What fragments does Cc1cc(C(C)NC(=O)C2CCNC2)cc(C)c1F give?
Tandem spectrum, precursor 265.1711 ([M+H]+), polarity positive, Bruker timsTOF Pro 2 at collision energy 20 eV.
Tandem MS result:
86.060: 22 / 98.060: 57 / 115.087: 258 / 151.093: 1000 / 265.172: 162
